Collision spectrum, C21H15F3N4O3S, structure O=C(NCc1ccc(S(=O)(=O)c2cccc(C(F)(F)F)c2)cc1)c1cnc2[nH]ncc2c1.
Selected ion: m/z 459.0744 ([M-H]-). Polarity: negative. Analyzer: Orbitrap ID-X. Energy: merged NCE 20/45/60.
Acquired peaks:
>30%	118.0406 [C6H4N3-] 459.0729 [C21H14F3N4O3S-]
5-30%	44.9978 208.9880 285.0191
